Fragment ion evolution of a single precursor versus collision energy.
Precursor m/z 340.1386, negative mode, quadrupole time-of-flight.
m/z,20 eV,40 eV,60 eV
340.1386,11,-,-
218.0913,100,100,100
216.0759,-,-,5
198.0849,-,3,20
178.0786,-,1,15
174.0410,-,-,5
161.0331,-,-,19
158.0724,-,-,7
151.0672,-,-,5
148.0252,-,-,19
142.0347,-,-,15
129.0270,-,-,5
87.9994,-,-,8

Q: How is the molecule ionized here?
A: [M-H]-
Q: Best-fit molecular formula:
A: C15H18F3N5O
Q: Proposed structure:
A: Cn1nccc1CC(=O)N1CCCC(c2ncc(C(F)(F)F)[nH]2)C1
